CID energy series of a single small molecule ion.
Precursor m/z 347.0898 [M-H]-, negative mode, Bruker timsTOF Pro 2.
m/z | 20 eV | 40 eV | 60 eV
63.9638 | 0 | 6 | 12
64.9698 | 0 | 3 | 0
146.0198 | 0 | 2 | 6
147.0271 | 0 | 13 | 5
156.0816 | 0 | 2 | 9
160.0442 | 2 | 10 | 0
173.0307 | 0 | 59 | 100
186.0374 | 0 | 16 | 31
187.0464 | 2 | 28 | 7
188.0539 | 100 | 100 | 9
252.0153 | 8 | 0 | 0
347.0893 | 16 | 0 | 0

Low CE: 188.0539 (C11H10NS-) most intense. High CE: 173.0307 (C10H7NS-) most intense.
- Composition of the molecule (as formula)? C17H20N2O2S2
- In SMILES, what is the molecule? Cc1nc(-c2ccccc2)sc1CS(=O)(=O)CCC(C)(C)C#N
